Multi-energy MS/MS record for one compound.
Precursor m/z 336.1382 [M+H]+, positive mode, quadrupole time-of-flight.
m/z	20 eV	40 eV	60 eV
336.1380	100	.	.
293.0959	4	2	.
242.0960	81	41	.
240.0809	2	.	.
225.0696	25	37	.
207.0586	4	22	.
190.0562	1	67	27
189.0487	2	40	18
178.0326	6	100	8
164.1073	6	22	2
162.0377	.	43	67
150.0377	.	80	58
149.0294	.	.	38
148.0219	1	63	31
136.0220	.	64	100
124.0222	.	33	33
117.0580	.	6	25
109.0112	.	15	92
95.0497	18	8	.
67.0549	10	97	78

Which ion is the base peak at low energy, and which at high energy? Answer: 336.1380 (C16H22N3O3S+) and 136.0220 (C7H6NS+), respectively.
Label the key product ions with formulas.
242.0960 C10H16N3O2S+, 225.0696 C10H13N2O2S+, 207.0586 C10H11N2OS+, 178.0326 C9H8NOS+, 164.1073 C10H14NO+, 162.0377 C9H8NS+, 150.0377 C8H8NS+, 149.0294 C8H7NS+
Top-ranked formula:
C16H21N3O3S
Give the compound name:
2-[4-(cyclopent-3-ene-1-carbonyl)piperazin-1-yl]benzene-1-sulfonamide
Any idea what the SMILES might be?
NS(=O)(=O)c1ccccc1N1CCN(C(=O)C2CC=CC2)CC1
